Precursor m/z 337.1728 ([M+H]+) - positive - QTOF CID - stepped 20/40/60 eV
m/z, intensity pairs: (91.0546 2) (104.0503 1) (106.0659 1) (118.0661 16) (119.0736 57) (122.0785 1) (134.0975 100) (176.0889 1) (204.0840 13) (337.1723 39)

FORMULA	C18H22F2N2O2
SMILES	CCc1ccccc1N1CC(C(=O)N2CC(CC(F)F)C2)CC1=O
